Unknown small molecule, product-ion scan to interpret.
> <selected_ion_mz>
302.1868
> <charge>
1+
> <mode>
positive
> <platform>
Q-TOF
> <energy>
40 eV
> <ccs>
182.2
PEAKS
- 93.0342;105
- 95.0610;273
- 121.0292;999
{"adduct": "[M+H]+", "formula": "C17H23N3O2", "smiles": "c1(C(=O)N(C)Cc2nccn2C)ccc(OC(C)(C)C)cc1"}
